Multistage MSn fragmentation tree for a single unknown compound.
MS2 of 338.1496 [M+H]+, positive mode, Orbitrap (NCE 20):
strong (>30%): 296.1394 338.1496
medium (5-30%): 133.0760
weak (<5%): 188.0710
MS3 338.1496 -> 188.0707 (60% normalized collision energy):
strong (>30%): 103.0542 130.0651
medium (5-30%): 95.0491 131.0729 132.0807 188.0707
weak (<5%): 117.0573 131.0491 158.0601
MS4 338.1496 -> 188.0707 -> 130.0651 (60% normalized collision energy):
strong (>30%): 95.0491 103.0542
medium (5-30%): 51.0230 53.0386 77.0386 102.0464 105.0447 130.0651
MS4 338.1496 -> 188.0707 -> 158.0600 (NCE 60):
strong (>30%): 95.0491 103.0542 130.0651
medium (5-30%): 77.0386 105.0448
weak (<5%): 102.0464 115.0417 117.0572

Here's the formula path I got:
C19H20N3O3+ -(C8H10N2O)-> C11H10NO2+ -(C2H2O2)-> C9H8N+
C19H20N3O3+ -(C8H10N2O)-> C11H10NO2+ -(CH2O)-> C10H8NO+
1. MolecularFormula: C19H19N3O3
2. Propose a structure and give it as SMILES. N1(C(C)=O)N=C(c2ccc(N)cc2)c2cc3c(cc2CC1C)OCO3
3. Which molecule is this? Talampanel
